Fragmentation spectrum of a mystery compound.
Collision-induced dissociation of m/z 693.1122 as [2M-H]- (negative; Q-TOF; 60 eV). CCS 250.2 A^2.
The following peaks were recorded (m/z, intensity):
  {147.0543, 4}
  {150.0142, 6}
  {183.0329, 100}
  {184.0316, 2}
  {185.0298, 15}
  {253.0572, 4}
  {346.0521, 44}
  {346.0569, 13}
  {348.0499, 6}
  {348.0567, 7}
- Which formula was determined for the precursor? C30H27Cl2N10O2S2-
- Provide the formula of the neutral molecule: C15H14ClN5OS
- What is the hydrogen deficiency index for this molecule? 11
- Moieties: amide, aniline nitrogen, benzene ring, thiophene, aryl chloride
- Enter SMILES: CNC(=O)c1ccc(NCc2nc(-c3cccs3)n[nH]2)cc1Cl
- Exam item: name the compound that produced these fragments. 2-chloro-N-methyl-4-({[3-(thiophen-2-yl)-1H-1,2,4-triazol-5-yl]methyl}amino)benzamide
